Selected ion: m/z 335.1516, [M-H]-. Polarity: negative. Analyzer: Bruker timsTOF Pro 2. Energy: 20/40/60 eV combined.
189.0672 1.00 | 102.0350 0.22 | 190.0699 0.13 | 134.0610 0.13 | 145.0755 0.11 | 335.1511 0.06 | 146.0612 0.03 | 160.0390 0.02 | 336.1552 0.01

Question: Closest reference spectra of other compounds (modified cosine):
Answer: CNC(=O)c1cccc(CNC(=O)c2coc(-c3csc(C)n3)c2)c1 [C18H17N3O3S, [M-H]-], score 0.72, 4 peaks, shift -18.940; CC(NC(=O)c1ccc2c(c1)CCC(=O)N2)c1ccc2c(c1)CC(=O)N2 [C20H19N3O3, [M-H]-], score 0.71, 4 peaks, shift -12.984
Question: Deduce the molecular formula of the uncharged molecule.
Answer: C19H20N4O2
Question: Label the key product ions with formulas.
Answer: 189.0672 C10H9N2O2-, 134.0610 C8H8NO-, 102.0350 C7H4N-
Question: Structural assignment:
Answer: CN(Cc1cccc(C#N)c1)C(=O)NCCc1cccc(C(N)=O)c1
